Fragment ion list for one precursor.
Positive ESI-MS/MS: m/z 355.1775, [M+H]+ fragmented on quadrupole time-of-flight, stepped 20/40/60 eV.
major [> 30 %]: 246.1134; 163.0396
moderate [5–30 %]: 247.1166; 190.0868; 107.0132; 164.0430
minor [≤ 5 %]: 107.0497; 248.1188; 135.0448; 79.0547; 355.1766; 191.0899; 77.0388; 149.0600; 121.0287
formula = C19H22N4O3
smiles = N1(C(=O)c2cccc3c2OCCO3)CCCC1Cn1cc(C2CC2)nn1
